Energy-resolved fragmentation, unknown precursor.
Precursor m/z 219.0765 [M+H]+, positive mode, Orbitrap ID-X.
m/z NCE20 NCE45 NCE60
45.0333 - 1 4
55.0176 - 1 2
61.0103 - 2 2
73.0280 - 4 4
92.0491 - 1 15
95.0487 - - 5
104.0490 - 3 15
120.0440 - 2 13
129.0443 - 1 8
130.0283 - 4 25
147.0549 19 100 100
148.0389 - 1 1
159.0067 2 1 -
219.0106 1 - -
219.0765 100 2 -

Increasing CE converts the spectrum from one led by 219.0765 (C11H11N2O3+) to one led by 147.0549 (C8H7N2O+).
1. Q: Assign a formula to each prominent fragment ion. 147.0549 C8H7N2O+, 130.0283 C8H4NO+
2. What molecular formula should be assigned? C11H10N2O3
3. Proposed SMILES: O=C(O)CCn1cnc2ccccc2c1=O
